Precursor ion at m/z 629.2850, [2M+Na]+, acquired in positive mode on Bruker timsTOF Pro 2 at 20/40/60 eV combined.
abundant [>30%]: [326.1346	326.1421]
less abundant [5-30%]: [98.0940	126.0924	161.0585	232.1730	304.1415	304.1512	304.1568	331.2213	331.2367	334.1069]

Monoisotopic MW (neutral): 303.1471. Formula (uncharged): C17H21NO4. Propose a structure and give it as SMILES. CC(CN(C(=O)c1ccc2c(c1)CCOC2)C1CC1)C(=O)O.
